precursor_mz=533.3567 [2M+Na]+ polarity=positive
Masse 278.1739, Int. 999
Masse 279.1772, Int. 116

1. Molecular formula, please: C14H25NO3
2. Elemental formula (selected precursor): C28H50N2NaO6+
3. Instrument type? Bruker timsTOF Pro 2
4. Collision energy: 20/40/60 eV combined
5. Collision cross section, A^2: 235.4
